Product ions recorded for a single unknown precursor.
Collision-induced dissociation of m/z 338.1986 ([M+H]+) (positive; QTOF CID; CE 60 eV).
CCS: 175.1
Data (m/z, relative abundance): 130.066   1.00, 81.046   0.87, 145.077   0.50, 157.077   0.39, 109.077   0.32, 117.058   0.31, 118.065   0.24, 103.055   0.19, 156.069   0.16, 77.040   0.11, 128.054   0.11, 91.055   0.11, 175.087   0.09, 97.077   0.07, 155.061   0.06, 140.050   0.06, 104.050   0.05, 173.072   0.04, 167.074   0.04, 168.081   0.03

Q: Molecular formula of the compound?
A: C19H23N5O
Q: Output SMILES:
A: CCn1nccc1CNC1CCOC1c1ccnn1-c1ccccc1
